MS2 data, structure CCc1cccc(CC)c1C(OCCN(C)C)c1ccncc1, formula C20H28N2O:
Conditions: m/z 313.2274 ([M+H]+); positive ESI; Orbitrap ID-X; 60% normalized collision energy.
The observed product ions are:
**high (>30%)** 180.0806, 194.0963, 208.1119
**mid (5-30%)** 110.0598, 168.0932, 169.1011, 195.1040, 207.1042, 209.1197, 222.1277
**low (<5%)** 91.0539, 119.0853, 153.0697, 154.0774, 178.0777, 181.0880, 193.0885, 224.1433
